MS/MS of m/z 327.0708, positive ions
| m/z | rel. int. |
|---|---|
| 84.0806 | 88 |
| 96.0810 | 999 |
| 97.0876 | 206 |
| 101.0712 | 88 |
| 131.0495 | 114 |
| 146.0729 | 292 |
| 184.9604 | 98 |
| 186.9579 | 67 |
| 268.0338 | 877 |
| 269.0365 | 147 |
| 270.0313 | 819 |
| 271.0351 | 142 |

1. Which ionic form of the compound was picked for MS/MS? [M+H]+
2. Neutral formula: C14H19BrN2O2
3. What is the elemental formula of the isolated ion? C14H20BrN2O2+
4. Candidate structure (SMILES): CNC(=O)CN1CCC(Oc2cccc(Br)c2)CC1
5. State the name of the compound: 2-[4-(3-bromophenoxy)piperidin-1-yl]-N-methylacetamide
6. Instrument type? Bruker timsTOF Pro 2
7. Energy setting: 40 eV
8. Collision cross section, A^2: 174.4
